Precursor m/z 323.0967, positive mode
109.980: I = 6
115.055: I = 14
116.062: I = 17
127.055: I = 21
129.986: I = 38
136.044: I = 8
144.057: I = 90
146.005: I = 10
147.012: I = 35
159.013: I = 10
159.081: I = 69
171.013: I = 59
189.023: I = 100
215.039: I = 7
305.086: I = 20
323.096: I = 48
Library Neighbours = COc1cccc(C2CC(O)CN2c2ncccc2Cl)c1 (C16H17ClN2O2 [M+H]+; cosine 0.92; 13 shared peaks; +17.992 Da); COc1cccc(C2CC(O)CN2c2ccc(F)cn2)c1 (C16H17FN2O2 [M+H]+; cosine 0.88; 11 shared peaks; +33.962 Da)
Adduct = [M+H]+
Neutral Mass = 322.0884
Candidate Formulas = C16H16ClFN2O2 (+3.1 ppm), C10H11FN10S (+6.6 ppm), C9H21ClF2N4S2 (+9.3 ppm), C21H16ClF (-9.4 ppm); 72 CHNOPSFCl formulas within 10 ppm
Formula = C16H16ClFN2O2
Fragments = 189.023 C7H7ClFN2O+; 171.013 C7H5ClFN2+; 147.012 C5H5ClFN2+; 129.986 C5H2ClFN+; 127.055 C10H7+
Smiles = COc1cccc(C2CC(O)CN2c2ncc(Cl)cc2F)c1
Instrument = Bruker timsTOF Pro 2
Collision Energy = stepped 20/40/60 eV
